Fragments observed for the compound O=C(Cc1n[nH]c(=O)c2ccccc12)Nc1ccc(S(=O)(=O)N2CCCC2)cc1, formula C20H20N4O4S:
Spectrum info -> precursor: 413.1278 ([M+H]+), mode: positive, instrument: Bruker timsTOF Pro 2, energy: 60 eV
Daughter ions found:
mz = [77.0384, 92.0499, 102.0468, 103.0545, 108.0445, 131.0542, 159.0561, 187.0505]
RelativeIntensity = [24, 15, 8, 100, 15, 30, 77, 6]
Ion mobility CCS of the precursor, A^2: 202.1
